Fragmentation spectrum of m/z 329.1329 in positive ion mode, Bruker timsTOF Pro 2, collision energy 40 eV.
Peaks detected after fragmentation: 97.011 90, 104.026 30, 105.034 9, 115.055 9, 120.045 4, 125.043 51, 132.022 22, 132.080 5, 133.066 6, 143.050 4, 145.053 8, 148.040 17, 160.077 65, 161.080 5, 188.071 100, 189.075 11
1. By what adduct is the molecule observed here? [M+H]+
2. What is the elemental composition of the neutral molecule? C18H20N2O2S
3. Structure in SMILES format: CC(Cc1ccsc1)NC(=O)c1ccc(C(=O)NC2CC2)cc1
4. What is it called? N1-cyclopropyl-N4-[1-(thiophen-3-yl)propan-2-yl]benzene-1,4-dicarboxamide
